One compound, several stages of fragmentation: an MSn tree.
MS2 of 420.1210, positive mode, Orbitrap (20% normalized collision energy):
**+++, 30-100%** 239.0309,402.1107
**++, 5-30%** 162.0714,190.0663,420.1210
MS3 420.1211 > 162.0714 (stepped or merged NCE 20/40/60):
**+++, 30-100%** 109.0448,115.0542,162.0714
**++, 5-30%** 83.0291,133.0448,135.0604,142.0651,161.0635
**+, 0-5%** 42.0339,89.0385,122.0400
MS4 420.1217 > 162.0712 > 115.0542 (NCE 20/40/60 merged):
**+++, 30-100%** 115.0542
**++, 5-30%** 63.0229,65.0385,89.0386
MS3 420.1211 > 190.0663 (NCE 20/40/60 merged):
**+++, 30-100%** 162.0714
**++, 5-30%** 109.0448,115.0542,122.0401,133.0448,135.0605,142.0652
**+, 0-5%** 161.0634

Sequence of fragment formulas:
C20H23FN3O2S2+ -(C10H14N2O2S2)-> C10H9FN+ -(CH2FN)-> C9H7+
C20H23FN3O2S2+ -(C9H14N2OS2)-> C11H9FNO+
Fragmented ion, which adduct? [M+H]+. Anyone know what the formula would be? C20H22FN3O2S2. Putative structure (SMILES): N1(C(=O)c2cc3sc(N(CC)CC)nc3s2)CCC(O)(c2ccc(F)cc2)C1.
